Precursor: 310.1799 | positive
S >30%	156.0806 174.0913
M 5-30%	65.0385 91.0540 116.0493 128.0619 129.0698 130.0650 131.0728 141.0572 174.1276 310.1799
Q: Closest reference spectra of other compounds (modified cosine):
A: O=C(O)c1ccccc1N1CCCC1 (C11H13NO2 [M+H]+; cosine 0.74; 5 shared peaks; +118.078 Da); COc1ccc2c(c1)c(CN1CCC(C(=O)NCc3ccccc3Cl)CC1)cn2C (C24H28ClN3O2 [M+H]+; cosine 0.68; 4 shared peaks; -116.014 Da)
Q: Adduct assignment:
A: [M+H]+
Q: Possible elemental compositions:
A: C20H23NO2 (-0.8 ppm), C11H25FN5O2P (-1.2 ppm), C12H27N3O4S (+1.3 ppm), C13H20FN7O (+4.2 ppm); 12 CHNOPSFCl formulas within 5 ppm
Q: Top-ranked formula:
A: C20H23NO2
Q: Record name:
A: 6,7-dimethyl-4-(4-propoxyphenyl)-3,4-dihydro-1H-quinolin-2-one
Q: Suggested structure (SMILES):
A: CCCOc1ccc(C2CC(=O)Nc3cc(C)c(C)cc32)cc1
Q: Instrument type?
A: Orbitrap ID-X, MSn scans merged into one pseudo-MS2
Q: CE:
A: stepped or merged NCE 20/30/40/60
